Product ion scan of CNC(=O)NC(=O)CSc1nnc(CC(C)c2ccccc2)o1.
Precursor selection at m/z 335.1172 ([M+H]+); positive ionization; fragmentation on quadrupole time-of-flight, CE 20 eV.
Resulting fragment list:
30-100%:
304.076
5-30%:
105.070	115.051	261.070	278.096	306.073
0-5%:
144.081	173.107	187.087
Collision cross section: 176.4
